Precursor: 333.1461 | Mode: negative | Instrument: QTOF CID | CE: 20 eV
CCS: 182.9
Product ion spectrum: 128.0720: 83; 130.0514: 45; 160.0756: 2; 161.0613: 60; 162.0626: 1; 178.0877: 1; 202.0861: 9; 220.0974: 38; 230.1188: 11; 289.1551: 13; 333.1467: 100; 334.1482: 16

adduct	[M-H]-
formula	C17H22N2O5
smiles	N(C(C)=O)C(CC(=O)N1CCOCC1C(=O)O)c1ccc(C)cc1
